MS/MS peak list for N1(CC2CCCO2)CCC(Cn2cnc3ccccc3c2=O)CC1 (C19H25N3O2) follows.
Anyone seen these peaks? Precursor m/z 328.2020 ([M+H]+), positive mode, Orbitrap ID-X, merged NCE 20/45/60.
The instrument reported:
43.0177	12	C2H3O+
57.0697	3	C4H9+
67.0539	6	C5H7+
79.0539	2	C6H7+
81.0696	4	C6H9+
85.0645	11	C5H9O+
98.0962	18	C6H12N+
110.0962	4	C7H12N+
147.0552	3	C8H7N2O+
180.1384	3	C11H18NO+
182.1539	95	C11H20NO+
328.2017	100	C19H26N3O2+
